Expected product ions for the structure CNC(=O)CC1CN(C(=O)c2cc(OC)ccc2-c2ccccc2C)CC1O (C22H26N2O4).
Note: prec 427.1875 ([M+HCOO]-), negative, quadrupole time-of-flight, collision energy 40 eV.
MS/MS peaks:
126.0557 / 5 <C6H8NO2->
128.0711 / 3 <C6H10NO2->
181.0658 / 11 <C13H9O->
182.0736 / 6 <C13H10O->
195.0817 / 9 <C14H11O->
197.0967 / 13 <C14H13O->
208.0531 / 33 <C14H8O2->
210.0676 / 3 <C14H10O2->
223.0771 / 100 <C15H11O2->
240.1025 / 10 <C15H14NO2->
282.1139 / 40 <C17H16NO3->
306.1503 / 40 <C20H20NO2->
363.1714 / 19 <C22H23N2O3->
381.1804 / 5 <C22H25N2O4->
CCS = 203.5
